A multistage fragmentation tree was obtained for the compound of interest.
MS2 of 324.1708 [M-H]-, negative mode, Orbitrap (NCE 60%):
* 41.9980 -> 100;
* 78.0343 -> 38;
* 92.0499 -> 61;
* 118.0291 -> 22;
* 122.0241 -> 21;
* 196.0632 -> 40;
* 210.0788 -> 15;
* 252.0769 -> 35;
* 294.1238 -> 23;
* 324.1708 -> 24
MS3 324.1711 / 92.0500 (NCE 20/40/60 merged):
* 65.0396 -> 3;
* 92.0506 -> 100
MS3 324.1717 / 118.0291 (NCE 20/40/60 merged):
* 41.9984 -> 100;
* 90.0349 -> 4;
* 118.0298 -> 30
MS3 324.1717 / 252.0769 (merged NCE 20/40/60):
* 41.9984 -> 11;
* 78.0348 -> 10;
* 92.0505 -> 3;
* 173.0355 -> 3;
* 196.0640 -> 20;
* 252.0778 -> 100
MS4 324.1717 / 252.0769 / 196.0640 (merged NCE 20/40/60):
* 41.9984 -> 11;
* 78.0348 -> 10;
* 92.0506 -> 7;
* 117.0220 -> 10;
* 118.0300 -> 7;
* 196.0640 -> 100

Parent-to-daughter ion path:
C19H22N3O2-, minus C13H16N2O2 gives C6H6N-
C19H22N3O2-, minus C12H18N2O gives C7H4NO-
C19H22N3O2-, minus C5H12 gives C14H10N3O2-, minus C2H2NO gives C12H8N2O-
{"formula": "C19H23N3O2", "smiles": "c1(NC(=O)c2ccncc2)ccc(C(=O)N(CCC)CCC)cc1", "name": "N-{4-[(dipropylamino)carbonyl]phenyl}isonicotinamide"}
